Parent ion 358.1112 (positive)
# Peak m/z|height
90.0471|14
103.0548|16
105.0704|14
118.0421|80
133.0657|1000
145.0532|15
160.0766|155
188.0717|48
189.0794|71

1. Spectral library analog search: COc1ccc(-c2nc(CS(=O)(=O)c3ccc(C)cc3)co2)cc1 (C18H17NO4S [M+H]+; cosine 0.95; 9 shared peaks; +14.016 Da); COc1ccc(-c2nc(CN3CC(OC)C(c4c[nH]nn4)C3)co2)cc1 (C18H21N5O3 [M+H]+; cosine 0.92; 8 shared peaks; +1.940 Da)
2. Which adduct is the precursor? [M+H]+
3. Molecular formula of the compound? C19H19NO4S
4. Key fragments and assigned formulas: 189.0794 C11H11NO2+; 188.0717 C11H10NO2+; 160.0766 C10H10NO+
5. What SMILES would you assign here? COc1ccc(-c2nc(CS(=O)(=O)c3ccc(C)cc3C)co2)cc1
6. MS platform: Bruker timsTOF Pro 2
7. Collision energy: 40 eV
8. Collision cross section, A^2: 186.1
